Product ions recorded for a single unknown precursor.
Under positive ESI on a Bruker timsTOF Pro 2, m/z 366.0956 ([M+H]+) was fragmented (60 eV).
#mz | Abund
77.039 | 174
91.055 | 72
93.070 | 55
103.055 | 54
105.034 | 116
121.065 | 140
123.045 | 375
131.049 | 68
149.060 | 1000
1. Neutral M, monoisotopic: 365.0868
2. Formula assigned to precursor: C16H20N3O3S2+
3. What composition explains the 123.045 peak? C7H7O2+
4. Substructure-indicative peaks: 91.055 = benzyl/tropylium, 77.039 = phenyl
5. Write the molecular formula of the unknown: C16H19N3O3S2
6. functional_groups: amide; thioether; benzene ring
7. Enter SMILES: CCN(Cc1ccc2c(c1)OCCO2)C(=O)CSc1nnc(C)s1
